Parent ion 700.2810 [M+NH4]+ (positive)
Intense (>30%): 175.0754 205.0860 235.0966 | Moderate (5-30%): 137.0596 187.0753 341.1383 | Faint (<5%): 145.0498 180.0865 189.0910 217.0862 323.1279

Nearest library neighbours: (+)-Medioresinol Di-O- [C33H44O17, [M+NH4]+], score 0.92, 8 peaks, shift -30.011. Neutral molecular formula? C32H42O16. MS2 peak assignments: 341.1383 C20H21O5+, 235.0966 C13H15O4+, 205.0860 C12H13O3+, 175.0754 C11H11O2+, 137.0596 C8H9O2+. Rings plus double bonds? 12. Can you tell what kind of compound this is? Lignans, neolignans and related compounds / Lignan glycosides. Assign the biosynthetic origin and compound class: Shikimates and Phenylpropanoids; Lignans. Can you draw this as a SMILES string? COc1cc(C2OCC3C(c4ccc(OC5OC(CO)C(O)C(O)C5O)c(OC)c4)OCC23)ccc1OC1OC(CO)C(O)C(O)C1O. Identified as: Pinoresinol diglucoside. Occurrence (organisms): Eucommia ulmoides, Sedum sarmentosum and 1 more. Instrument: Orbitrap ID-X. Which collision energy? 15% (normalized).
